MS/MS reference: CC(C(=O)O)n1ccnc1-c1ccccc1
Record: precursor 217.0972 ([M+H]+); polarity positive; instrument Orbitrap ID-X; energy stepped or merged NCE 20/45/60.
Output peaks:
    x:42.0337 | relInt:4
    x:91.0539 | relInt:6
    x:95.0487 | relInt:2
    x:104.0492 | relInt:14
    x:117.0570 | relInt:9
    x:118.0648 | relInt:4
    x:144.0681 | relInt:10 | annotation:C9H8N2+
    x:145.0759 | relInt:66 | annotation:C9H9N2+
    x:171.0916 | relInt:7 | annotation:C11H11N2+
    x:217.0972 | relInt:100 | annotation:C12H13N2O2+
